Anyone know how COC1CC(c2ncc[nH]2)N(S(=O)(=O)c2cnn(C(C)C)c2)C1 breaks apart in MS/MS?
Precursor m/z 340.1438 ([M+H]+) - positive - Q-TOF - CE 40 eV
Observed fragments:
s (over 30%):
173.0387 / 130.9913 / 114.9963 / 157.0434
m (5 to 30%):
119.0609 / 95.0610 / 107.0607 / 108.0573
w (up to 5%):
73.0528 / 150.1029 / 272.1065 / 123.0558 / 133.0762 / 81.0449 / 134.0718
Collision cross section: 175.2
